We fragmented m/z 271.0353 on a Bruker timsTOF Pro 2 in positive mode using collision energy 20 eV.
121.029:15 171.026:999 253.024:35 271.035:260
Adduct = [M+H]+
Formula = C11H8F2N2O2S
Neutral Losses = H2O (water) to 253.024
Smiles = O=C(Nc1nccs1)c1ccc(OC(F)F)cc1
